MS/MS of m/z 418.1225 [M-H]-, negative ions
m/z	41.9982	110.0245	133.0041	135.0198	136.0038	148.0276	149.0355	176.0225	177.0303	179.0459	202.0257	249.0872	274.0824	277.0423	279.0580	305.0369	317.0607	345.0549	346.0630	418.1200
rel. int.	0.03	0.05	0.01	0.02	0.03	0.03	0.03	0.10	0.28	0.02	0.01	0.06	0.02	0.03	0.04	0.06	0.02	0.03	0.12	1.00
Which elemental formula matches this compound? C20H19F2N3O5. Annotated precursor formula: C20H18F2N3O5-. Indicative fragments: 41.9982 = cyanate. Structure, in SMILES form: CC1CCOC2Cn3cc(C(=O)NCc4ccc(F)cc4F)c(=O)c(O)c3C(=O)N12. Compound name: Dolutegravir. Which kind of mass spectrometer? Orbitrap ID-X. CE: NCE 20/45/60 merged.
